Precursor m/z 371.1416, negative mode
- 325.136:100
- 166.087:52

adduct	[M+HCOO]-
candidate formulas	C13H27ClN2O3S (+0.9 ppm), C16H20F2N2O3 (-2.5 ppm), C14H19F5N2O (+5.0 ppm); 41 CHNOPSFCl formulas within 10 ppm
formula	C16H20F2N2O3
fragments	325.136 C16H19F2N2O3-, 166.087 C9H12NO2-
smiles	Cc1cc(C2(C(=O)NC3CC4C(C3)C4(F)F)CCOCC2)on1
instrument	Bruker timsTOF Pro 2
collision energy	20 eV
ccs	181.0
